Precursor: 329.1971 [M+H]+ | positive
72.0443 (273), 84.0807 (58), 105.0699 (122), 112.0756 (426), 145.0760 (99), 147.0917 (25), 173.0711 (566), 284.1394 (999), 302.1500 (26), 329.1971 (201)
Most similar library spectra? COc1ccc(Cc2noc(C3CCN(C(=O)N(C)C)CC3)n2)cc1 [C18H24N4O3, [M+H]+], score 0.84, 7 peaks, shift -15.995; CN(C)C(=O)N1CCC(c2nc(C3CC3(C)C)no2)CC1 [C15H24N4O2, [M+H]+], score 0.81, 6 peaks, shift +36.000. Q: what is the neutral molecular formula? C18H24N4O2. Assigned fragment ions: 284.1394 C16H18N3O2+; 173.0711 C10H9N2O+; 145.0760 C9H9N2+; 112.0756 C6H10NO+; 105.0699 C8H9+; 84.0807 C5H10N+; 72.0443 C3H6NO+. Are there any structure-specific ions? 84.0807 = tetrahydropyridinium (piperidine type). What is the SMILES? c1cccc(Cc2noc(C3CCN(C(=O)N(C)C)CC3)n2)c1C. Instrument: Orbitrap ID-X. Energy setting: NCE 20%.
